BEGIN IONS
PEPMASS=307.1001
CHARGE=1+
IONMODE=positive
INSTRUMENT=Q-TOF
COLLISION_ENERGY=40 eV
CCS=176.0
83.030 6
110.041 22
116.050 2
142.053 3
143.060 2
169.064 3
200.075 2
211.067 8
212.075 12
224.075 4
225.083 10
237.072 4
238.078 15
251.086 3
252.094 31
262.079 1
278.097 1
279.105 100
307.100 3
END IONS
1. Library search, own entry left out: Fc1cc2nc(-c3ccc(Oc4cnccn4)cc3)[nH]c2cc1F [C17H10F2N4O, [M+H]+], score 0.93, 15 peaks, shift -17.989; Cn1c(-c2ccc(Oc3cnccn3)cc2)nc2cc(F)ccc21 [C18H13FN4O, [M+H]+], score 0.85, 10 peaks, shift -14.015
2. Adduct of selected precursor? [M+H]+
3. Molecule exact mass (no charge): 306.0917
4. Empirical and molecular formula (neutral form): C17H11FN4O
5. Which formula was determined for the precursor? C17H12FN4O+
6. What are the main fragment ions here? 279.105 C16H12FN4+, 212.075 C13H9FN2+, 211.067 C13H8FN2+
7. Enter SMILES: Fc1ccc2nc(-c3ccc(Oc4cnccn4)cc3)[nH]c2c1
